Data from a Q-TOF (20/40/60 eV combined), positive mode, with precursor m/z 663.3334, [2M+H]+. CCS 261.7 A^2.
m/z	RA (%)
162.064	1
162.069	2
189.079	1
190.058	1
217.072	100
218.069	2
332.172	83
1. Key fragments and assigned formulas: 332.172 C16H22N5O3+; 217.072 C10H9N4O2+
2. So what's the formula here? C16H21N5O3
3. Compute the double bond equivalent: 9
4. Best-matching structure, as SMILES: CCc1c(C(=O)N2CC(C)OC(C)C2)cnn1-c1ccc(=O)[nH]n1
